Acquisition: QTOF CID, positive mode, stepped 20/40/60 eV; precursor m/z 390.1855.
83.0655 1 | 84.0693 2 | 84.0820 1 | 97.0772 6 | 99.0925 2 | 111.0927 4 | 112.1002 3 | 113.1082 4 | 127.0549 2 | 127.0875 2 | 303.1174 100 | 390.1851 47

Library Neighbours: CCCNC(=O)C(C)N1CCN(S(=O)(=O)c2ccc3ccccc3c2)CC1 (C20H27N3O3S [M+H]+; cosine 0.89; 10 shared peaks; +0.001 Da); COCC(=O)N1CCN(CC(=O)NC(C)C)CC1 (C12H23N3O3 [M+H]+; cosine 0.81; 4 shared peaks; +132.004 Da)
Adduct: [M+H]+
Formula: C20H27N3O3S
Fragments: 303.1174 C16H19N2O2S+; 111.0927 C6H11N2+; 97.0772 C5H9N2+
Smiles: c1ccc2ccc(S(=O)(=O)N3CCN(C(C)C(=O)NC(C)C)CC3)cc2c1
